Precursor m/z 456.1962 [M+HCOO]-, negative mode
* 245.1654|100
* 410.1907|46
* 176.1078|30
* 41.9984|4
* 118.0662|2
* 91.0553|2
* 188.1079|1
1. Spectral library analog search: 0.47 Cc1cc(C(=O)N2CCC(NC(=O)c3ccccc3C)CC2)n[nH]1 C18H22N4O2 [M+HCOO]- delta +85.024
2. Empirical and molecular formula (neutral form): C23H29N3O2S
3. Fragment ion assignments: 410.1907 C23H28N3O2S-, 245.1654 C15H21N2O-, 176.1078 C11H14NO-, 41.9984 CNO-
4. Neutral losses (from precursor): CH2O2 (formic acid from the adduct) to 410.1907
5. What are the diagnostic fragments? 41.9984 = cyanate
6. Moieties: amide, urea, thioether, benzene ring, piperidine
7. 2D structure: c1cc(C)ccc1CNC(=O)C1(C)CCCN(C(=O)Nc2cccc(SC)c2)C1
8. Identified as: 3-METHYL-N3-[(4-METHYLPHENYL)METHYL]-N1-[3-(METHYLSULFANYL)PHENYL]PIPERIDINE-1,3-DICARBOXAMIDE
9. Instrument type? Orbitrap ID-X, MSn scans merged into one pseudo-MS2
10. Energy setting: merged NCE 15/20/40/60
